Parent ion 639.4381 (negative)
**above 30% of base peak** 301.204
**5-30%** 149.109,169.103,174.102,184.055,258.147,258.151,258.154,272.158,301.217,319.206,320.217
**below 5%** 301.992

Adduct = [2M-H]-
Neutral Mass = 320.2212
Formula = C17H28N4O2
Smiles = CCC(NC(=O)c1cc(C2CCCCC2)n[nH]1)(C(N)=O)C(C)C
Instrument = Bruker timsTOF Pro 2
Collision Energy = 60 eV
